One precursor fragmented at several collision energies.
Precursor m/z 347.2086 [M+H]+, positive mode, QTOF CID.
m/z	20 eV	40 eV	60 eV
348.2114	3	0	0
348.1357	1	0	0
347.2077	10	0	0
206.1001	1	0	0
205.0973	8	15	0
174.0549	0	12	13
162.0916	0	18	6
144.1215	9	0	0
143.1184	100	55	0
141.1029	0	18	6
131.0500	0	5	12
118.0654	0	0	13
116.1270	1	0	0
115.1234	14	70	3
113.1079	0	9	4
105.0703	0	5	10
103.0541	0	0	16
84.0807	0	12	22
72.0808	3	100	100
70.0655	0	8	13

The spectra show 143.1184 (C7H15N2O+) as the strongest signal at low energy, with 72.0808 (C4H10N+) taking its place at high energy.
Major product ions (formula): 205.0973 C11H13N2O2+, 174.0549 C10H8NO2+, 162.0916 C10H12NO+, 143.1184 C7H15N2O+, 141.1029 C7H13N2O+, 131.0500 C9H7O+, 118.0654 C8H8N+, 115.1234 C6H15N2+. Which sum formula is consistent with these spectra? C18H26N4O3. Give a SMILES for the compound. CCN1CCCN(C(=O)NCCc2cccc(C(=O)NC)c2)CC1=O. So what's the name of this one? 4-ethyl-N-{2-[3-(methylcarbamoyl)phenyl]ethyl}-3-oxo-1,4-diazepane-1-carboxamide.
